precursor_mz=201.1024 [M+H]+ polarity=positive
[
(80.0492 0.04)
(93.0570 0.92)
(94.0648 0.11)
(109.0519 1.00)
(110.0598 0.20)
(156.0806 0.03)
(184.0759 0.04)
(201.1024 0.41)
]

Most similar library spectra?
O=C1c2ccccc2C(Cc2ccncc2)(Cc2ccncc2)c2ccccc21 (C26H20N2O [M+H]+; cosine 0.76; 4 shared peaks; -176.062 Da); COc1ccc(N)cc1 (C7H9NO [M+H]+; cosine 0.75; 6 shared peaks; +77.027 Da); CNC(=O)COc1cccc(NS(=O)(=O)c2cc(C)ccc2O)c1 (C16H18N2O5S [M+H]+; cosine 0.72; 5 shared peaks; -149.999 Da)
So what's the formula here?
C12H12N2O
Structure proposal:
C(Nc1ccccc1O)c1ccccn1
Instrument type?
Orbitrap ID-X
CE:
NCE 30%
